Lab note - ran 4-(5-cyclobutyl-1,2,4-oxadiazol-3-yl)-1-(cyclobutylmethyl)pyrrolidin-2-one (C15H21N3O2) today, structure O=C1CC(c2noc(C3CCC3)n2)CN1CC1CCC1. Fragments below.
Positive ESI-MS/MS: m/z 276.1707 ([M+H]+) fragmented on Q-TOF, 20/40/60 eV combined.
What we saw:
s above 30% of base peak: 126.0665 [C5H8N3O+] / 194.1290 [C10H16N3O+] / 276.1714 [C15H22N3O2+] | m 5-30%: 84.0453 [C4H6NO+] / 84.0563 / 166.0978 [C8H12N3O+] / 208.1093 [C10H14N3O2+] / 234.1605 [C13H20N3O+]
Collision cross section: 171.0
